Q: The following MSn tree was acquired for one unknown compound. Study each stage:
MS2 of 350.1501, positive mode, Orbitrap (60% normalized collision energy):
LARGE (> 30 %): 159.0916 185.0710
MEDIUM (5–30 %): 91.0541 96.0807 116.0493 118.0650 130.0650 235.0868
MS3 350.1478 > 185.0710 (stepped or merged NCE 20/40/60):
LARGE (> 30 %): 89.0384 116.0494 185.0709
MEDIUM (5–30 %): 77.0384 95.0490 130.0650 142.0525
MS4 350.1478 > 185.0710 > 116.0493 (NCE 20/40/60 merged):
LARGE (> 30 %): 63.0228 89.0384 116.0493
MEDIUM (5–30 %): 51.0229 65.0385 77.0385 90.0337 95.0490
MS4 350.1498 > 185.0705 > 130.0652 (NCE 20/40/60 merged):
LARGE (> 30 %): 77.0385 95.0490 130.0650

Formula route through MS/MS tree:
C20H20N3O3+ -(C9H11NO2)-> C11H9N2O+ -(C3H3NO)-> C8H6N+
C20H20N3O3+ -(C9H11NO2)-> C11H9N2O+ -(C2HNO)-> C9H8N+
Q: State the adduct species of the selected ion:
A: [M+H]+
Q: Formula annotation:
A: C20H19N3O3
Q: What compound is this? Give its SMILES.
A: CCOC(=O)c1cccc(NC(=O)c2cc(C)nn2-c2ccccc2)c1
Q: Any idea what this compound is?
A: ETHYL 3-(3-METHYL-1-PHENYL-1H-PYRAZOLE-5-AMIDO)BENZOATE
